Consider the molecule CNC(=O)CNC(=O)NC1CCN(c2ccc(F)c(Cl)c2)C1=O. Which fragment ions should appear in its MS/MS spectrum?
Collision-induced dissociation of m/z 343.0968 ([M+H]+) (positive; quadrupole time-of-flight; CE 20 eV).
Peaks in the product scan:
30-100%: 343.097, 325.086, 229.054
5-30%: 312.055, 284.061, 255.034, 198.088, 89.071
0-5%: 227.039, 158.018
